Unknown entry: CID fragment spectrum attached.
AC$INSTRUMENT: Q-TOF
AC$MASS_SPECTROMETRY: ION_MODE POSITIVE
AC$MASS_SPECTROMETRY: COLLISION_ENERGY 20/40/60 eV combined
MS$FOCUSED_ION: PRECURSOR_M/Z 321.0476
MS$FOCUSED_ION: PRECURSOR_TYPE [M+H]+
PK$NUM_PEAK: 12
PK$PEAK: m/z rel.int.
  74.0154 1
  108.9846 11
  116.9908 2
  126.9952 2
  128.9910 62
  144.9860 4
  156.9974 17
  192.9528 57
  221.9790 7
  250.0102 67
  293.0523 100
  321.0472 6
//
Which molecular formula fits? C12H14ClFN2O3S. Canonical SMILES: CC1C(=O)NCCCN1S(=O)(=O)c1cc(Cl)ccc1F.
